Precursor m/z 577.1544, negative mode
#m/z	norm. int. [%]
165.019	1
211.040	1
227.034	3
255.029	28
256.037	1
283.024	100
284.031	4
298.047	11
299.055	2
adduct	[M-H]-
neutral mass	578.1636
formula	C27H30O14
class	Flavonoid glycosides
smiles	c1(OC)cc(O)c2c(=O)c(OC3OC(CO)C(O)C3OC3OC(C)C(O)C(O)C3O)c(-c3ccc(O)cc3)oc2c1
instrument	Orbitrap ID-X
collision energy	NCE 60
